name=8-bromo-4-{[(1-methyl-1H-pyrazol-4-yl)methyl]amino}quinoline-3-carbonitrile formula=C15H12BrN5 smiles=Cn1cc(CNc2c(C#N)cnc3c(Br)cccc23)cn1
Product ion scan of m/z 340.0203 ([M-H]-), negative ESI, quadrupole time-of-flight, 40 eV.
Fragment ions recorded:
strong (>30%): 166.041 [C10H4N3-] 245.967 [C10H5BrN3-]
medium (5-30%): 78.919 [Br-] 90.010 230.957 [C10H4BrN2-] 243.952 [C10H3BrN3-] 244.960 [C10H4BrN3-] 340.022 [C15H11BrN5-]
Ion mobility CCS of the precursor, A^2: 172.3
